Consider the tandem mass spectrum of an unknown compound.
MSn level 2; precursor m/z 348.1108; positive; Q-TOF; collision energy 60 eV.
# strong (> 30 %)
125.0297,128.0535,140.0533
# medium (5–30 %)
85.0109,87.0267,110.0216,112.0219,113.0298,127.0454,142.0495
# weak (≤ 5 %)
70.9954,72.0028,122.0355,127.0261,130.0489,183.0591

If [M+H]+ is correct, the neutral compound is 348.1108 - 1.0073 = 347.1035 Da.
Got 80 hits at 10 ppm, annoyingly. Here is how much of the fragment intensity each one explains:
C10H17F4N5O2S -1.1 ppm, 100%
C13H16F3N5OS +2.2 ppm, 100%
C15H17N5O3S -4.9 ppm, 100%
Fragment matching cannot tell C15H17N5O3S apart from C13H16F3N5OS; the correct formula is C13H16F3N5OS (+2.2 ppm, RDBE 7).
Given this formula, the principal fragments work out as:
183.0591 C8H11N2OS+, loss of C5H6F3N3
140.0533 C7H10NS+, loss of C6H7F3N4O
112.0219 C5H6NS+, loss of C8H11F3N4O
Fragment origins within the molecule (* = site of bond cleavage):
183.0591 *C(=O)NCCc1ncc(CC)s1
140.0533 *CCc1ncc(CC)s1
112.0219 *c1ncc(CC)s1
Note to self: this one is c1nc(CCNC(=O)Nc2cnn(CC(F)(F)F)c2)sc1CC, C13H16F3N5OS.
